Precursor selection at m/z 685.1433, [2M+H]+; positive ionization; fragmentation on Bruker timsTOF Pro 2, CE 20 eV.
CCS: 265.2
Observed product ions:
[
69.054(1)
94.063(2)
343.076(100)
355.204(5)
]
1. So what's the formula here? C17H14N2O4S
